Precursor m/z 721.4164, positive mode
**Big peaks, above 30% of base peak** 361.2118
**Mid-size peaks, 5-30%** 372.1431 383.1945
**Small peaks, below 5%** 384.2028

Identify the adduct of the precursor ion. [2M+H]+
What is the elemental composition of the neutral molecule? C20H28N2O4
Looking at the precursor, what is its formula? C40H57N4O8+
Instrument: Bruker timsTOF Pro 2
Which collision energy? 20 eV
CCS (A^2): 264.9
